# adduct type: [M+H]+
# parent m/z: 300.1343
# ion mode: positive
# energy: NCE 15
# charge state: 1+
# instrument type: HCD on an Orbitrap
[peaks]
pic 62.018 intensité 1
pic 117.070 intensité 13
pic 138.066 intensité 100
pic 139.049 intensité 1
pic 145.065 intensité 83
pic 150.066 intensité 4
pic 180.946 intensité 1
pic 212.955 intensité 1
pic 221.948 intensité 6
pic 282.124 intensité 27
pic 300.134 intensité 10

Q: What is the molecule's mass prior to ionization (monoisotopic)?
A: 299.1270
Q: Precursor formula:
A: C16H18N3O3+
Q: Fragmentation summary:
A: 282.124 C16H16N3O2+, 145.065 C10H9O+, 138.066 C6H8N3O+
Q: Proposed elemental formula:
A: C16H17N3O3
Q: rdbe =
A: 10
Q: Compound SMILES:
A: Cc1cc(C(=O)NCC(Cc2ccccc2)C(=O)O)ncn1
